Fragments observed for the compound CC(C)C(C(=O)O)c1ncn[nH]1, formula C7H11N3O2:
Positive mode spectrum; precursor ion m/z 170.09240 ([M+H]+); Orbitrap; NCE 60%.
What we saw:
54.03359 → 12
55.02884 → 45
55.05399 → 38 <C4H7+>
70.03964 → 14 <C2H4N3+>
82.03965 → 30 <C3H4N3+>
82.05215 → 12
83.04745 → 52 <C3H5N3+>
96.05526 → 46 <C4H6N3+>
100.05017 → 100 <C3H6N3O+>
109.06313 → 26 <C5H7N3+>
110.03455 → 14 <C4H4N3O+>
124.08662 → 39 <C6H10N3+>
